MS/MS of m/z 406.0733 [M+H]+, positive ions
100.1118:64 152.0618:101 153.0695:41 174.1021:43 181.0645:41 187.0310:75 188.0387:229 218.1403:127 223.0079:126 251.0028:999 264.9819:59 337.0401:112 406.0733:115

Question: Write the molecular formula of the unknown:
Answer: C19H17Cl2N3O3
Question: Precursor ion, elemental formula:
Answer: C19H18Cl2N3O3+
Question: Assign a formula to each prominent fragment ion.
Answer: 337.0401 C17H15Cl2O3+, 251.0028 C13H9Cl2O+, 223.0079 C12H9Cl2+
Question: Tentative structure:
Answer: CC1COC(Cn2cncn2)(c2ccc(Oc3ccc(Cl)cc3)cc2Cl)O1
Question: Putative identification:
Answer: Difenoconazole
Question: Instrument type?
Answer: Orbitrap ID-X
Question: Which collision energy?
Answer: NCE 20/30/60 merged
